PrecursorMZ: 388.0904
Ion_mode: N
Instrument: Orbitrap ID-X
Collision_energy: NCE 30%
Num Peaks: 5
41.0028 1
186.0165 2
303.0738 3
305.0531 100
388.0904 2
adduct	[M-H]-
neutral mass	389.0987
formula	C19H14F3N3O3
smiles	Cc1cc(C(=O)Nc2cccc(C(=O)Nc3cccc(C(F)(F)F)c3)c2)on1
